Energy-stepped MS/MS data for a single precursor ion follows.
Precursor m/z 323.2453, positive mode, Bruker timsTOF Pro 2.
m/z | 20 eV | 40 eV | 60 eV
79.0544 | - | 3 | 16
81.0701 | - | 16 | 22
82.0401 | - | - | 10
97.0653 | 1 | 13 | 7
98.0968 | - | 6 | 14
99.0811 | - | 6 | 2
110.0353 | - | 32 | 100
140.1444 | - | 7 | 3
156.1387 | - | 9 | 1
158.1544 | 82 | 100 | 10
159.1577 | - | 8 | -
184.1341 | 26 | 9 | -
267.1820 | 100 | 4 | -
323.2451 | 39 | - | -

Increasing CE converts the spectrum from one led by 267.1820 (C13H23N4O2+) to one led by 110.0353 (C4H4N3O+).
1. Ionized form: [M+H]+
2. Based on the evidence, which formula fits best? C17H30N4O2
3. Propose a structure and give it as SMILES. CCCN(CC1CCCCO1)C(=O)Nc1cnn(C(C)(C)C)c1
